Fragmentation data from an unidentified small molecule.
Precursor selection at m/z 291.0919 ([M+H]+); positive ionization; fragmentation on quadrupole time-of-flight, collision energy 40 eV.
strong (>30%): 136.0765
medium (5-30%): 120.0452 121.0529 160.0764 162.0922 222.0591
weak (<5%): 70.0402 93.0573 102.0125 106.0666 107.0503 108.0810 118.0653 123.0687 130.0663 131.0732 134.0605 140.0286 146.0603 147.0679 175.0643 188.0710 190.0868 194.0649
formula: C13H14N4O2S
smiles: COc1ccccc1N1CCC(Sc2nnc[nH]2)C1=O
name: 1-(2-methoxyphenyl)-3-(4H-1,2,4-triazol-3-ylsulfanyl)pyrrolidin-2-one
